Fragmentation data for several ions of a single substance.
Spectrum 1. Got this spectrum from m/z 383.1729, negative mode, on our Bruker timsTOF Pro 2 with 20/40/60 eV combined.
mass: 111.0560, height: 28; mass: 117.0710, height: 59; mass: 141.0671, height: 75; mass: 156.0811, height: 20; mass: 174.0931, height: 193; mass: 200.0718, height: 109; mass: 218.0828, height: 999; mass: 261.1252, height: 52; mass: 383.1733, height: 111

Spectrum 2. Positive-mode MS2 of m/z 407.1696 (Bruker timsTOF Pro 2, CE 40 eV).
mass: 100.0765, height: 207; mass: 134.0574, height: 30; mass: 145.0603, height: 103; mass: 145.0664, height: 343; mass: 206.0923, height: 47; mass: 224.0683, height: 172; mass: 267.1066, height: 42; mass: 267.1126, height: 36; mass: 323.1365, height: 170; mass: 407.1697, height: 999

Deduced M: 384.1802 from 383.1729 as [M-H]-; 384.1804 from 407.1696 as [M+Na]+.
{"formula": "C20H24N4O4", "fragments": "from the [M-H]- precursor, 218.0828 C12H12NO3-; 200.0718 C12H10NO2-; 174.0931 C11H12NO-; 141.0671 C6H9N2O2-; 117.0710 C9H9-", "smiles": "Cc1noc(C2C(C)OCCN2C(=O)CNC(=O)c2ccc3c(c2)CCC3)n1"}
